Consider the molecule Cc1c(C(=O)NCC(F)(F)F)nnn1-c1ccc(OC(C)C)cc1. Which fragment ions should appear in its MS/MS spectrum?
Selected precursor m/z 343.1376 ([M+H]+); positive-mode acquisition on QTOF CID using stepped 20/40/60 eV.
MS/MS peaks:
174.0557:100.0
146.0611:29.5
244.1089:15.6 = C13H14N3O2+
343.1389:11.6 = C15H18F3N4O2+
118.0662:10.8
91.0556:8.6
117.0583:7.0
134.0607:5.2
119.0503:4.6
148.0766:4.1
176.1077:4.0
133.0536:2.5
128.0503:2.2
